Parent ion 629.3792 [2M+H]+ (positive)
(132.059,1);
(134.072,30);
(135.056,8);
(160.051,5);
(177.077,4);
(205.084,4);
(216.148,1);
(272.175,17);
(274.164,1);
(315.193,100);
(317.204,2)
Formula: C16H22N6O
Fragments: 315.193 C16H23N6O+; 205.084 C8H9N6O+
Smiles: CC1CC(C)CC(NC(=O)c2cccc(-n3nnnc3N)c2)C1
Instrument: Bruker timsTOF Pro 2
Collision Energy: 20/40/60 eV combined
Ccs: 280.2
